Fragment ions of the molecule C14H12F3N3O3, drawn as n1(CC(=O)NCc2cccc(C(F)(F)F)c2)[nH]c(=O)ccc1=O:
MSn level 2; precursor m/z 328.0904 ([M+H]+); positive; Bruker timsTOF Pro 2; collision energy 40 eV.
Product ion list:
peak  mass/charge  Relative
1  80.0135  242
2  97.0397  75
3  98.0238  88
4  113.0344  20
5  125.0350  1000
6  127.0364  29
7  153.0298  235
8  159.0423  808
9  175.0364  41
